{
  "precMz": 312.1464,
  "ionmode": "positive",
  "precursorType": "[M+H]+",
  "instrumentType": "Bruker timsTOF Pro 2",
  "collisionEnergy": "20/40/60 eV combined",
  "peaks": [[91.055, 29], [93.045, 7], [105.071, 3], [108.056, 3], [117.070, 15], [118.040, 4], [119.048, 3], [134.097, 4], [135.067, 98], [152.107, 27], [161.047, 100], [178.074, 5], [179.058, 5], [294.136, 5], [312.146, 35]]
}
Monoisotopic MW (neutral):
311.1382
Label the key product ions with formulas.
161.047 C7H5N4O+, 135.067 C6H7N4+, 91.055 C7H7+
m/z 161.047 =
C7H5N4O+
List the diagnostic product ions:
91.055 = benzyl/tropylium
What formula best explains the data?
C16H17N5O2
Calculate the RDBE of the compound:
11
Compound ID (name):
1-[(2S)-1-hydroxy-3-phenylpropan-2-yl]-3-{[1,2,4]triazolo[1,5-a]pyridin-2-yl}urea
Any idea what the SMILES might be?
O=C(Nc1nc2ccccn2n1)NC(CO)Cc1ccccc1
